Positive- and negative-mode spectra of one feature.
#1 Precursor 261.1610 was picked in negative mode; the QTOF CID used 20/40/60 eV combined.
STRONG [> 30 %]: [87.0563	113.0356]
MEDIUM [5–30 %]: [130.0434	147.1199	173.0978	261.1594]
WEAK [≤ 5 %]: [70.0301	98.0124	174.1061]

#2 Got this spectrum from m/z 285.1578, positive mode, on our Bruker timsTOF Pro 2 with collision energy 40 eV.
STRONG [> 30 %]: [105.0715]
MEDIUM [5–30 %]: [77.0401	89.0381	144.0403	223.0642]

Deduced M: 262.1683 from 261.1610 as [M-H]-; 262.1686 from 285.1578 as [M+Na]+.
Question: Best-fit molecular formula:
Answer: C15H22N2O2
Question: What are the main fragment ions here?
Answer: from the [M+Na]+ precursor, 105.0715 C8H9+; 89.0381 C7H5+; 77.0401 C6H5+
Question: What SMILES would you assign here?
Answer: NC(=O)C(C)NC(=O)Cc1ccc(CCCC)cc1
